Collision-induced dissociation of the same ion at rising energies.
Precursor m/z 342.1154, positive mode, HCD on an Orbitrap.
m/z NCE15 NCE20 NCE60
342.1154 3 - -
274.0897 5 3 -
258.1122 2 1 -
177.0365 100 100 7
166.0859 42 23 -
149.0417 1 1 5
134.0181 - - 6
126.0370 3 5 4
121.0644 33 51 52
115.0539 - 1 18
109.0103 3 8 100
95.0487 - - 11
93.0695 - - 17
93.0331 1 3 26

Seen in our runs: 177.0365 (C10H9OS+) tops the low-energy scan, 109.0103 (C6H5S+) tops the high-energy scan.
How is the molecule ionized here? [M+H]+. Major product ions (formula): 177.0365 C10H9OS+, 166.0859 C9H12NO2+, 121.0644 C8H9O+, 115.0539 C9H7+, 109.0103 C6H5S+, 95.0487 C6H7O+, 93.0695 C7H9+, 93.0331 C6H5O+. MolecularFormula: C19H19NO3S. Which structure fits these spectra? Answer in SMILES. CC(Oc1ccccc1)C(=O)NCC(c1ccsc1)c1ccco1.
